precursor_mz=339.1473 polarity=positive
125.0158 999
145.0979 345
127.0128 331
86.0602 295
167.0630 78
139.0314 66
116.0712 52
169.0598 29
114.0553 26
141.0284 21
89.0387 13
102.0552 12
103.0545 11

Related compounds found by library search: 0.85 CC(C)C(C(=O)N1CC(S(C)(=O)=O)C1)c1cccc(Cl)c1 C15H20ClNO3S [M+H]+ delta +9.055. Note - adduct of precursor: [M+H]+. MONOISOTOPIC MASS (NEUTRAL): 338.1397. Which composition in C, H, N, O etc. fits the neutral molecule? C17H23ClN2O3. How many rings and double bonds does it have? 7. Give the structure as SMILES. C(C)(C)C(C(=O)N1CCOC(C(=O)NC)C1)c1cccc(Cl)c1. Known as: 4-[2-(3-chlorophenyl)-3-methylbutanoyl]-N-methylmorpholine-2-carboxamide. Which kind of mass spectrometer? Bruker timsTOF Pro 2. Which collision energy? 40 eV. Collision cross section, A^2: 172.8.
